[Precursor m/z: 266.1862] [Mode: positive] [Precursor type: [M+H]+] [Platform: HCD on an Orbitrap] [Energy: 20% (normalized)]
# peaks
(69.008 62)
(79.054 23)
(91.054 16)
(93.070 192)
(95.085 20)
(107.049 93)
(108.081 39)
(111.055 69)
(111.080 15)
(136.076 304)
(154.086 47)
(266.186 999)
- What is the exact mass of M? 265.1790
- Which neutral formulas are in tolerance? C14H23N3O2 (-0.4 ppm), C9H24ClN7 (+2.8 ppm), C7H23N9S (-3.0 ppm), C11H24FN3O3 (-4.7 ppm)
- Formula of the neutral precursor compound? C14H23N3O2
- Major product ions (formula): 136.076 C8H10NO+; 111.055 C5H7N2O+; 107.049 C7H7O+; 93.070 C7H9+; 69.008 C2HN2O+
- Propose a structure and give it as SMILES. CCOC1CC2(CCN(c3nc(C(C)C)no3)C2)C1
- Identity: 2-ethoxy-6-[3-(propan-2-yl)-1,2,4-oxadiazol-5-yl]-6-azaspiro[3.4]octane
